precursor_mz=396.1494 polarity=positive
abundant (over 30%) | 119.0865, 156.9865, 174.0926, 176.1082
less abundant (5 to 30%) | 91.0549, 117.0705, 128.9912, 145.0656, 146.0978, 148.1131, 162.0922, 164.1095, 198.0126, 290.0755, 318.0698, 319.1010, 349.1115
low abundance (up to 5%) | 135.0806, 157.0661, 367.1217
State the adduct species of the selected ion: [M+H]+
Which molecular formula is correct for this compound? C19H23ClFN3O3
Which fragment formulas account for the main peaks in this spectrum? 318.0698 C17H14ClFNO2+; 290.0755 C16H14ClFNO+; 156.9865 C7H3ClFO+
Detected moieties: amide; secondary amine; benzene ring; piperidine; aryl fluoride; aryl chloride
Inferred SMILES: CNC(=O)C12CC(CNC(=O)c3cc(F)cc(Cl)c3)(C1)OC21CCNCC1
Which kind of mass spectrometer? Bruker timsTOF Pro 2
Collision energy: 40 eV
CCS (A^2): 200.6
